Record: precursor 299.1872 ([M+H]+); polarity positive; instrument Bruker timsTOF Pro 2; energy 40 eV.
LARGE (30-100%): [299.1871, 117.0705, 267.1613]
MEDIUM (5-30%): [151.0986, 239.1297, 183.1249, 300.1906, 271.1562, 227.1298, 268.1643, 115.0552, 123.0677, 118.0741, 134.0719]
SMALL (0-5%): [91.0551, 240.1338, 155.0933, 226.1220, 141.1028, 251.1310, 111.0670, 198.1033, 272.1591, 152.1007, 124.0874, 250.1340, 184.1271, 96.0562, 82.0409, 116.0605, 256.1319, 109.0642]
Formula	C17H22N4O
Smiles	c1ccc2c(c1)C(c1nnc(N3CCC(OC)C3)n1C)CC2
Name	3-(2,3-dihydro-1H-inden-1-yl)-5-[(3S)-3-methoxypyrrolidin-1-yl]-4-methyl-4H-1,2,4-triazole
